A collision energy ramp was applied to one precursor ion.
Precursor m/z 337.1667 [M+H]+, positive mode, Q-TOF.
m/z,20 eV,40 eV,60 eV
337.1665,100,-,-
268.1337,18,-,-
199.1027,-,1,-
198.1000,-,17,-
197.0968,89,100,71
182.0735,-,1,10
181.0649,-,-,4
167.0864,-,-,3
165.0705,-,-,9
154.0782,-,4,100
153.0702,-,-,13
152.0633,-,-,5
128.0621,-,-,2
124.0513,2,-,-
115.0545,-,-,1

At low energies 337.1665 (C19H21N4O2+) dominates the spectrum; 154.0782 (C12H10+) does so at high energies.
formula	C19H20N4O2
smiles	COc1cccc(-c2ccc(CNC(=O)CCn3cncn3)cc2)c1
name	N-({3'-methoxy-[1,1'-biphenyl]-4-yl}methyl)-3-(1H-1,2,4-triazol-1-yl)propanamide
